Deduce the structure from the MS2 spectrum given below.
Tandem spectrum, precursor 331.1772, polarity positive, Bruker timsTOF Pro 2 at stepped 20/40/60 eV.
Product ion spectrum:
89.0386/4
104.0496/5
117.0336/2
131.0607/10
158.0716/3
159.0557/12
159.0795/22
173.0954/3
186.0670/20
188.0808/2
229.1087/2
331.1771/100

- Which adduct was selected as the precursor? [M+H]+
- Formula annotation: C17H22N4O3
- Assigned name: 3-(2-methoxyethyl)-4-[3-methyl-4-(1H-1,2,4-triazol-1-yl)benzoyl]morpholine
- Which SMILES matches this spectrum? c1(C)cc(C(=O)N2CCOCC2CCOC)ccc1-n1cncn1
